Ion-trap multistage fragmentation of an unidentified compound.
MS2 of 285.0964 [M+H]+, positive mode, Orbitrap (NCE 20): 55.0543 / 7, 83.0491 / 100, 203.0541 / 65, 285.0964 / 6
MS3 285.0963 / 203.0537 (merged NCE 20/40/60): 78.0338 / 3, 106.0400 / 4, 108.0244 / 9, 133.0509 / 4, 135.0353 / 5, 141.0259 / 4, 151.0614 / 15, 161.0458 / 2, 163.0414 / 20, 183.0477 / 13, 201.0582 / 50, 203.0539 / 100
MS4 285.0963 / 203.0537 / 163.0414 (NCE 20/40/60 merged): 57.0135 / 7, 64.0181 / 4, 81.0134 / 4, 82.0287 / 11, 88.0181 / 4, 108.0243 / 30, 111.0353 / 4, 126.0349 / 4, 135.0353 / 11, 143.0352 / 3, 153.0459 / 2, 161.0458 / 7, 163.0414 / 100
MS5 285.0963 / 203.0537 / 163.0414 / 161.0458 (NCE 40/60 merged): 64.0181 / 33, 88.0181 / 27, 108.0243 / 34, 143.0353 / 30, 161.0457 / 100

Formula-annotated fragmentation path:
C12H12F3N4O+, minus C5H6O gives C7H6F3N4+, minus F2H2 gives C7H4FN4+
{"formula": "C12H11F3N4O", "smiles": "CC1CC1C(=O)Nc1n[nH]c2nc(C(F)(F)F)ccc12"}
